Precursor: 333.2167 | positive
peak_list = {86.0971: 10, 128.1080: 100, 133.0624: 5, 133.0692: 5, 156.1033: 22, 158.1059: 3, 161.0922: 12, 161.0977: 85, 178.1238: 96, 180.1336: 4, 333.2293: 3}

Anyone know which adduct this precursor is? [M+H]+. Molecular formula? C19H28N2O3. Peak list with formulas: 178.1238 C11H16NO+; 161.0977 C11H13O+; 156.1033 C8H14NO2+; 128.1080 C7H14NO+; 86.0971 C5H12N+. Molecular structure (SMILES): CCOc1ccc(C2CC2NC(=O)C(NC(C)=O)C(C)(C)C)cc1. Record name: (2S)-2-acetamido-N-[(1R,2S)-2-(4-ethoxyphenyl)cyclopropyl]-3,3-dimethylbutanamide. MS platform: Bruker timsTOF Pro 2. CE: 20 eV. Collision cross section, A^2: 186.3.
